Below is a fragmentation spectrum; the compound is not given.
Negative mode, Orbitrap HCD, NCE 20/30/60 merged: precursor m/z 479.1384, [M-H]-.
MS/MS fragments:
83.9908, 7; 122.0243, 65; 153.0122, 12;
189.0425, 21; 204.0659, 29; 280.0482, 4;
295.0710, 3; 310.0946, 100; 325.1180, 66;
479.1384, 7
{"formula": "C24H24N4O5S", "smiles": "COc1cc(Oc2ccnc3cc(OC)c(OC)cc23)ccc1NC(=O)NC(C)c1nccs1"}
